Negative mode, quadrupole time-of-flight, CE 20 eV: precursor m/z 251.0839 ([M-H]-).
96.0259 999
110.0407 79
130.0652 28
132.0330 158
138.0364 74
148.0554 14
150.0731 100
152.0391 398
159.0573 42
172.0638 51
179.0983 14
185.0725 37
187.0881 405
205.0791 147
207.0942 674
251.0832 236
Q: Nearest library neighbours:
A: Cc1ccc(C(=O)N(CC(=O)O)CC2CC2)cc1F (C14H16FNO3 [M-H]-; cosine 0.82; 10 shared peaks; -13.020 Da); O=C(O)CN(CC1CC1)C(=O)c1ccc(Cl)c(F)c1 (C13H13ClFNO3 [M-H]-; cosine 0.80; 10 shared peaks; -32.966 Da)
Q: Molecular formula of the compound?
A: C12H13FN2O3
Q: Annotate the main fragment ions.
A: 207.0942 C11H12FN2O-, 187.0881 C11H11N2O-, 96.0259 C5H3FN-
Q: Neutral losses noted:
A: CO2 (carbon dioxide) to 207.0942
Q: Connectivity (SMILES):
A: O=C(O)CN(CC1CC1)C(=O)c1cncc(F)c1
